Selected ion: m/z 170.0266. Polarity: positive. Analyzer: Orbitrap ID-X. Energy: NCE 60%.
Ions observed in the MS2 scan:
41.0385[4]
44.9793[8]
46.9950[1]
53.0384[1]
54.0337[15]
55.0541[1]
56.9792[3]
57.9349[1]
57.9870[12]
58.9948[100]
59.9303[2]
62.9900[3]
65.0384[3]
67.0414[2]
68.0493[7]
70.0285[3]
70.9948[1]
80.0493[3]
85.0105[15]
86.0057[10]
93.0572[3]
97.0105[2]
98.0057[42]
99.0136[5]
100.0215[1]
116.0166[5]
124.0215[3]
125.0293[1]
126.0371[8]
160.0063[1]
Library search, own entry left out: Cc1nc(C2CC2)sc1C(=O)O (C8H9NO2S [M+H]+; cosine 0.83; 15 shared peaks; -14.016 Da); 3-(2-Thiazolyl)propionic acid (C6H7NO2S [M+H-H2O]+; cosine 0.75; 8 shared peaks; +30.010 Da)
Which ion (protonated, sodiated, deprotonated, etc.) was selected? [M+H]+
Top-ranked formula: C7H7NO2S
Losses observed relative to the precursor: CO2 (carbon dioxide) to 126.0371
Top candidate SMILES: O=C(O)c1cnc(C2CC2)s1
Name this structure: 2-cyclopropyl-1,3-thiazole-5-carboxylic acid
